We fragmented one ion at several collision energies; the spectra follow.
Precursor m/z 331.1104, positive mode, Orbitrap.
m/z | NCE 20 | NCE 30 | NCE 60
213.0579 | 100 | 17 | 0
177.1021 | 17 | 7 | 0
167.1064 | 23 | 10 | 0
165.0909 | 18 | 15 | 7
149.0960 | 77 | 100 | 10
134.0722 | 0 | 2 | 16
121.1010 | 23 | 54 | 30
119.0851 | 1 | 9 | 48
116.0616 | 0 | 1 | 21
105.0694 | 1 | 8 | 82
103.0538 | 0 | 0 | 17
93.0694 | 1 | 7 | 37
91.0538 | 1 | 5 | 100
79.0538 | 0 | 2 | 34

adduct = [M+H]+
formula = C17H18N2O3S
smiles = COc1c(C)cc(S(=O)(=O)n2cnc3ccccc32)c(C)c1C
